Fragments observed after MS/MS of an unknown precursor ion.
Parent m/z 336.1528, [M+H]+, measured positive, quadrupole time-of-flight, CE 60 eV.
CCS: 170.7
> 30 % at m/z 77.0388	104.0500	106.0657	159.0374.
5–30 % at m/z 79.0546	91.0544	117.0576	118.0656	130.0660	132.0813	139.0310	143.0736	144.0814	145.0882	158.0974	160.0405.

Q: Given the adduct [M+H]+, what is the neutral mass? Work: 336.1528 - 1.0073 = 335.1455 Da.
Mass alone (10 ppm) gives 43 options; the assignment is C17H19F2N3O2, error +3.0 ppm, RDBE 9.
Can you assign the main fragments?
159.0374 C6H5F2N2O+, loss of C11H15NO
145.0882 C10H11N+, loss of C7H9F2N2O2
118.0656 C8H8N+, loss of C9H12F2N2O2
104.0500 C7H6N+, loss of C10H14F2N2O2
77.0388 C6H5+, loss of C11H15F2N3O2; phenyl
In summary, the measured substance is Cn1ncc(C(=O)OCC2CCN(c3ccccc3)C2)c1C(F)F, of composition C17H19F2N3O2.
